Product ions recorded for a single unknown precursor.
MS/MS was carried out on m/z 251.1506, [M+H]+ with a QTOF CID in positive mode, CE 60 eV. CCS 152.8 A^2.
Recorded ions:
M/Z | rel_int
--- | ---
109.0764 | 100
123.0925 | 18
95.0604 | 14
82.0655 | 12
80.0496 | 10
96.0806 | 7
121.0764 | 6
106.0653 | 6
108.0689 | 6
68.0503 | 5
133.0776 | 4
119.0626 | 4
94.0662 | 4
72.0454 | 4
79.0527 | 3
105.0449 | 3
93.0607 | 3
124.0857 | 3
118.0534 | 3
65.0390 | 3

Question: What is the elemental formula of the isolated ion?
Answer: C12H19N4O2+
Question: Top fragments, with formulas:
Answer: 123.0925 C7H11N2+; 109.0764 C6H9N2+; 95.0604 C5H7N2+; 82.0655 C5H8N+; 80.0496 C5H6N+
Question: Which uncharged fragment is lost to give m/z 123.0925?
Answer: C5H8N2O2
Question: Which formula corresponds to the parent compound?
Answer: C12H18N4O2
Question: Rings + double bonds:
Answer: 6
Question: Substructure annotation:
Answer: amide; alcohol; secondary amine; pyrazole
Question: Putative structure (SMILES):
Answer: Cn1ncc2c1CCCN(C(=O)C1(O)CNC1)C2
